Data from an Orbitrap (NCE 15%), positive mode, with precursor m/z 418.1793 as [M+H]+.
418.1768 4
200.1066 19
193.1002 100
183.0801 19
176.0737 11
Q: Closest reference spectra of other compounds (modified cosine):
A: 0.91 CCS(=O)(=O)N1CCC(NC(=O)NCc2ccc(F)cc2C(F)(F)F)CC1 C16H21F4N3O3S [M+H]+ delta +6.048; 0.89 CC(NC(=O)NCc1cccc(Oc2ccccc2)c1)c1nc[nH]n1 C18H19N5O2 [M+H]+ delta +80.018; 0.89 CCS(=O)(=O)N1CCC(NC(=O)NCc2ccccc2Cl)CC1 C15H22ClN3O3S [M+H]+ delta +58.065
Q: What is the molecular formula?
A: C21H27N3O4S
Q: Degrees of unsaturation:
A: 10
Q: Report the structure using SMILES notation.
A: CCS(=O)(=O)N1CCC(NC(=O)NCc2cccc(Oc3ccccc3)c2)CC1
